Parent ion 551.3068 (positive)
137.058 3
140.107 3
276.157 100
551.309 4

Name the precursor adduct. [2M+H]+. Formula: C12H17N7O. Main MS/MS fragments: 276.157 C12H18N7O+; 140.107 C8H14NO+. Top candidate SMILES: c1cc2nnnn2nc1NC1CC(=O)N(C(C)(C)C)C1. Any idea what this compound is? 1-tert-butyl-4-({[1,2,3,4]tetrazolo[1,5-b]pyridazin-6-yl}amino)pyrrolidin-2-one. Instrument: Bruker timsTOF Pro 2. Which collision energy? 20 eV. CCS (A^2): 220.2.
